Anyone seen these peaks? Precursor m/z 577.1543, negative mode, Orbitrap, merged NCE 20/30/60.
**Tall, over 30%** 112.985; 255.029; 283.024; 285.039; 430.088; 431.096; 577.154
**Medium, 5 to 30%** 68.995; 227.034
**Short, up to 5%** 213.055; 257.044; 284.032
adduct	[M-H]-
formula	C27H30O14
np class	Shikimates and Phenylpropanoids / Flavonoids / Flavonols
smiles	CC1OC(Oc2cc(O)c3c(=O)c(OC4OC(C)C(O)C(O)C4O)c(-c4ccc(O)cc4)oc3c2)C(O)C(O)C1O
name	Kaempferitrin
reported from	Arabidopsis thaliana, Chenopodiastrum murale, Justicia spicigera, Humulus lupulus and others
